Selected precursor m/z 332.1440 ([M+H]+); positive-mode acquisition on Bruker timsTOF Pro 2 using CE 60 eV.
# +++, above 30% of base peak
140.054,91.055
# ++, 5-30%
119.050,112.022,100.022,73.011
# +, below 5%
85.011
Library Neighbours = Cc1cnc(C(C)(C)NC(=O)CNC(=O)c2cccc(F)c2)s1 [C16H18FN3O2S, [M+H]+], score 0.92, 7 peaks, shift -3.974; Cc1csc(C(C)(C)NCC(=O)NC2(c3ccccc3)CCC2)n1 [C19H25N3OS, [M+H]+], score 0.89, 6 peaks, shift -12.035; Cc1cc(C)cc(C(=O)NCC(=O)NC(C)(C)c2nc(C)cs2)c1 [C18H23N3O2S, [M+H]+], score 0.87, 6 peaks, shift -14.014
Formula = C17H21N3O2S
Fragments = 140.054 C7H10NS+, 119.050 C8H7O+, 100.022 C4H6NS+, 91.055 C7H7+
Groups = amide; benzene ring; thiazole
Smiles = Cc1cnc(C(C)(C)NC(=O)CNC(=O)c2ccccc2C)s1
